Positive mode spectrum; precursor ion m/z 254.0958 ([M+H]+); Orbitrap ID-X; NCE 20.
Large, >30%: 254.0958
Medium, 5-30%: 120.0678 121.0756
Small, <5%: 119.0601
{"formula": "C11H15N3O2S", "fragments": "121.0756 C7H9N2+; 120.0678 C7H8N2+", "name": "1-{1H,2H,3H-pyrrolo[2,3-b]pyridine-1-sulfonyl}pyrrolidine", "smiles": "O=S(=O)(N1CCCC1)N1CCc2cccnc21"}
